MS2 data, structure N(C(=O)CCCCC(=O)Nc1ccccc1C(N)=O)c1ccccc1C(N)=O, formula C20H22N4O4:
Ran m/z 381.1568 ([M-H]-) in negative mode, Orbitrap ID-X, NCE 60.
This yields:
S (> 30 %) | 117.0448 [C7H5N2-] 159.0551 [C9H7N2O-]
M (5–30 %) | 41.9979 [CNO-] 92.0497 [C6H6N-] 135.0553 [C7H7N2O-] 158.0472 173.0707 [C10H9N2O-] 199.0860 [C12H11N2O-] 227.0809 [C13H11N2O2-]
W (≤ 5 %) | 83.0494 [C5H7O-] 108.0445 [C6H6NO-] 145.0395 [C8H5N2O-] 156.0806 [C11H10N-] 158.0962 [C11H12N-] 161.0344 [C8H5N2O2-] 171.0551 [C10H7N2O-] 185.0705 [C11H9N2O-] 201.1017 [C12H13N2O-] 225.0653 [C13H9N2O2-]
